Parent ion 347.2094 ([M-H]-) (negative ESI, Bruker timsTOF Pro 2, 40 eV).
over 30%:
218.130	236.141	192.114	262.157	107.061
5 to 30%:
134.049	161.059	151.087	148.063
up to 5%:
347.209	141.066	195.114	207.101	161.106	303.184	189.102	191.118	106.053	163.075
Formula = C18H28N4O3
Smiles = CC1Cc2c(C(=O)N3CC(=O)N(C(C)C)C(C)(C)C3)n[nH]c2C(C)O1
